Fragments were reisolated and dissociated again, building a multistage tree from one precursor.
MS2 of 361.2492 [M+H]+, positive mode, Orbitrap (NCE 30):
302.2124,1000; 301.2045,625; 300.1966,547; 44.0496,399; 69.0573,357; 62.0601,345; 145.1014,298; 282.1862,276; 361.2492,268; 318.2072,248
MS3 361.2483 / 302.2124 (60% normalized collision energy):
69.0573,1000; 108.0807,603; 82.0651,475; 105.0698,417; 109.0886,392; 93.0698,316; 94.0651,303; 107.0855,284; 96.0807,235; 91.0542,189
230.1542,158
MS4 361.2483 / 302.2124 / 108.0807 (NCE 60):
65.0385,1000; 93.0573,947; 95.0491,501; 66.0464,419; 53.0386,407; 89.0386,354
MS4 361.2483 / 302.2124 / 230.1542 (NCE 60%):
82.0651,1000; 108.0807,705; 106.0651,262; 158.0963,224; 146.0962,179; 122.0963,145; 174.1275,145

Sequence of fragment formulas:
C21H33N2O3+, minus C2H5NO gives C19H28NO2+, minus C12H18O2 gives C7H10N+
C21H33N2O3+, minus C2H5NO gives C19H28NO2+, minus C4H8O gives C15H20NO+
1. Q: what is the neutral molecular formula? C21H32N2O3
2. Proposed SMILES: C1C(=O)C2CC(=NOCCN)CCC2(C)C2CCC3(C)C(=O)CCC3C12
3. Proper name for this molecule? Istaroxime
